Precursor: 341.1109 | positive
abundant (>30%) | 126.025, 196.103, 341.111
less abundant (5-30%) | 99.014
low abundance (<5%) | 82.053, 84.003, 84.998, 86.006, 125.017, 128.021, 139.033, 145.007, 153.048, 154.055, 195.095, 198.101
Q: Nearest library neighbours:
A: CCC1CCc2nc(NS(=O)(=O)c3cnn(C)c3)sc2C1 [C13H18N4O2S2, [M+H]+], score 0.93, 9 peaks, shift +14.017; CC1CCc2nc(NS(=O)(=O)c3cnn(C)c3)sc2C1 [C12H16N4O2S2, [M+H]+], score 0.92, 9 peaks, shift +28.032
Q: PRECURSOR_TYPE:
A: [M+H]+
Q: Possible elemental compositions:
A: C14H17F5N2S (+1.1 ppm), C10H17FN4O8 (+1.7 ppm), C14H20N4O2S2 (+2.5 ppm), C17H22FO2PS (-7.6 ppm), C9H18F2N8S2 (-8.1 ppm); 88 CHNOPSFCl formulas within 10 ppm
Q: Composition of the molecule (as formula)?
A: C14H20N4O2S2
Q: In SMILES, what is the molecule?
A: CCCC1CCc2nc(NS(=O)(=O)c3cnn(C)c3)sc2C1
Q: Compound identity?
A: 1-methyl-N-(6-propyl-4,5,6,7-tetrahydro-1,3-benzothiazol-2-yl)-1H-pyrazole-4-sulfonamide
Q: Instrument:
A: Bruker timsTOF Pro 2
Q: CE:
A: stepped 20/40/60 eV
Q: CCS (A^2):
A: 183.5
